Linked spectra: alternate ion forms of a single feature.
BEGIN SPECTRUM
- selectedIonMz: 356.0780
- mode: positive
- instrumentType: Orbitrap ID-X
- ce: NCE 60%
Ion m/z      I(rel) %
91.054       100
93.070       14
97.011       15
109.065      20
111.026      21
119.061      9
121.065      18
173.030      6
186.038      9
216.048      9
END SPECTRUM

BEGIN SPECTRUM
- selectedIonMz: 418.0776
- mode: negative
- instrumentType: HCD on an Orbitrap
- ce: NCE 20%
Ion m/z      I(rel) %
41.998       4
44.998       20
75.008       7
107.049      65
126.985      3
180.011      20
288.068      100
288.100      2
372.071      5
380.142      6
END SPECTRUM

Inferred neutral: 373.0813 from 356.0780 as [M+H-H2O]+; 373.0794 from 418.0776 as [M+HCOO]-
{"formula": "C19H19NO3S2", "fragments": "from the [M+HCOO]- precursor, 372.071 C19H18NO3S2-; 180.011 C8H6NO2S-; 107.049 C7H7O-; 41.998 CNO-", "smiles": "Cc1ccccc1OCC(=O)NCC(O)(c1cccs1)c1cccs1"}
